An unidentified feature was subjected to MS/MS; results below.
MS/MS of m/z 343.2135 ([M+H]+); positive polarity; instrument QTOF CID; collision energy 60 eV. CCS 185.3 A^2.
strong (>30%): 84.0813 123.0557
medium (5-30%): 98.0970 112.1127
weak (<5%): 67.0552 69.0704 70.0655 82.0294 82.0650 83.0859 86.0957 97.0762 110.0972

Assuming [M+H]+, subtracting the adduct gives 343.2135 - 1.0073 = 342.2062 Da for the neutral.
Mass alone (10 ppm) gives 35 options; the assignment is C19H26N4O2, error +1.9 ppm, RDBE 9.
Here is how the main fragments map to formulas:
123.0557 C6H7N2O+, loss of C13H20N2O
112.1127 C7H14N+, loss of C12H13N3O2
98.0970 C6H12N+, loss of C13H15N3O2
84.0813 C5H10N+, loss of C14H17N3O2
69.0704 C5H9+, loss of C14H18N4O2
Annotated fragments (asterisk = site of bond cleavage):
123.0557 *C(=O)c1cnn(C)c1C
112.1127 *CCN1CCC(C)C1
98.0970 *CN1CCC(C)C1
84.0813 *N1CCC(C)C1
Solution: 1,5-dimethyl-N-{4-[2-(3-methylpyrrolidin-1-yl)ethoxy]phenyl}-1H-pyrazole-4-carboxamide (C19H26N4O2), SMILES Cc1c(C(=O)Nc2ccc(OCCN3CCC(C)C3)cc2)cnn1C.
